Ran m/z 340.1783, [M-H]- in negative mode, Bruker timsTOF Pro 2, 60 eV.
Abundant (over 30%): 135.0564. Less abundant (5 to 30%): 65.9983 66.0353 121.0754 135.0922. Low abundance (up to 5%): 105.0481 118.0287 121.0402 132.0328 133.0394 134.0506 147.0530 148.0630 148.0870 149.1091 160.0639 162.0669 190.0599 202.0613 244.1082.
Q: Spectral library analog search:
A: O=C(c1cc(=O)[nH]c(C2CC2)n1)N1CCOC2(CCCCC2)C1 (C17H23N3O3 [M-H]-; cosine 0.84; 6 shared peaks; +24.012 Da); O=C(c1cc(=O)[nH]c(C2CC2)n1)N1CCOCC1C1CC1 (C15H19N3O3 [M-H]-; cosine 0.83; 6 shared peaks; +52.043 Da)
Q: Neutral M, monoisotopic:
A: 341.1852
Q: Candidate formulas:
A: C10H25ClFN9O (+0.3 ppm), C18H23N5O2 (+1.2 ppm), C11H28N5O5P (+8.1 ppm), C18H28FNO2S (+9.1 ppm), C10H24FN7O5 (+9.6 ppm); 32 CHNOPSFCl formulas within 10 ppm
Q: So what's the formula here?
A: C18H23N5O2
Q: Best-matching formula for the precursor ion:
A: C18H22N5O2-
Q: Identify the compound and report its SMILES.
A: Cc1nc(C2CCCN(C(=O)c3cc(=O)[nH]c(C4CC4)n3)C2)[nH]c1C
